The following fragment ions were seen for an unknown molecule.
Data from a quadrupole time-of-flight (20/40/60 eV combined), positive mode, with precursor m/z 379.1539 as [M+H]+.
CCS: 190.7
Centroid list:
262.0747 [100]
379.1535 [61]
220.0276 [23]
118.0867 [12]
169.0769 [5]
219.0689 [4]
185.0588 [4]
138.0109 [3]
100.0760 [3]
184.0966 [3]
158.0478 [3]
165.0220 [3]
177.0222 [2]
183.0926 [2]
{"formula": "C18H23ClN4O3", "groups": "alcohol, urea, benzene ring, pyrrolidine, pyrazole, aryl chloride", "smiles": "CC(C)c1c(NC(=O)N2CC(O)CC2CO)cnn1-c1ccccc1Cl"}
